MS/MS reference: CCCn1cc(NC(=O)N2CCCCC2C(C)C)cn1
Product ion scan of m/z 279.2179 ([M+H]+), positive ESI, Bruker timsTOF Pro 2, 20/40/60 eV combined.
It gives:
M/Z,Intensity,Ion
152.0826,1.00,C7H10N3O+
110.0357,0.65,C4H4N3O+
279.2182,0.39,C15H27N4O+
128.1442,0.21,C8H18N+
82.0402,0.03,C3H4N3+
